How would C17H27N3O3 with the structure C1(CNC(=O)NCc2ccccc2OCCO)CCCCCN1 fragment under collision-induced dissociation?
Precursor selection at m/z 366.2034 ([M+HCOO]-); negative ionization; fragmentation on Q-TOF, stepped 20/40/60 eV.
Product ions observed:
122.061	40
148.038	2
198.057	3
198.062	5
239.087	5
276.171	100
283.074	12
320.200	37
366.201	10
